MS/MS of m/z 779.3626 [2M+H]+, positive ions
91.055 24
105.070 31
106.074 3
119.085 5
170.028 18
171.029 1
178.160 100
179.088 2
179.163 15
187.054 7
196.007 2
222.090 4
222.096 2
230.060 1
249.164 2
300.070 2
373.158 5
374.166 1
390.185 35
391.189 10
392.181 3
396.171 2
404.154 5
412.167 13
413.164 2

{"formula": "C20H27N3O3S", "fragments": "390.185 C20H28N3O3S+; 178.160 C12H20N+; 170.028 C7H8NO2S+; 105.070 C8H9+; 91.055 C7H7+", "diagnostic_ions": "91.055 = benzyl/tropylium", "smiles": "CC(C)C(CNC(=O)NCc1cccc(S(N)(=O)=O)c1)Cc1ccccc1", "instrument": "Bruker timsTOF Pro 2", "collision_energy": "60 eV", "ccs": "264.8"}
